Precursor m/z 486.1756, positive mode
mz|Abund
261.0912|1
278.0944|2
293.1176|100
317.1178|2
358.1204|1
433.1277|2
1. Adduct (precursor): [M+NH4]+
2. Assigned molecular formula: C25H24O9
3. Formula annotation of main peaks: 293.1176 C19H17O3+
4. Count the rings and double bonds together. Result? 14
5. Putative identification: Echoside B
6. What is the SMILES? O=C(O)C1OC(Oc2cc(-c3ccccc3)c(OC)c(O)c2-c2ccccc2)C(O)C(O)C1O
7. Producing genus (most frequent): Streptomyces
8. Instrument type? Orbitrap ID-X
9. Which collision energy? NCE 15%
